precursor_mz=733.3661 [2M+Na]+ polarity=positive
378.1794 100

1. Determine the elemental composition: C20H25N3O3
2. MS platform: Bruker timsTOF Pro 2
3. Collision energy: 40 eV
4. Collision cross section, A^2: 275.9
